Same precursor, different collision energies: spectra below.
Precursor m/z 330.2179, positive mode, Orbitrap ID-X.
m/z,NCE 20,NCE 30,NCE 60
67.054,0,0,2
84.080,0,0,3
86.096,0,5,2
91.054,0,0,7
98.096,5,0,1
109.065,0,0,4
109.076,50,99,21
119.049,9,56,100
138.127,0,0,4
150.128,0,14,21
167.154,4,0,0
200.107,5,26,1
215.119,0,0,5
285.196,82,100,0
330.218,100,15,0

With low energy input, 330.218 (C19H28N3O2+) is the prominent product ion; with high energy input, 119.049 (C8H7O+) is.
{"adduct": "[M+H]+", "formula": "C19H27N3O2", "name": "1'-(4-methylbenzoyl)-1,4'-bipiperidine-4'-carboxamide", "smiles": "C1CCCN(C2(C(N)=O)CCN(C(=O)c3ccc(C)cc3)CC2)C1"}
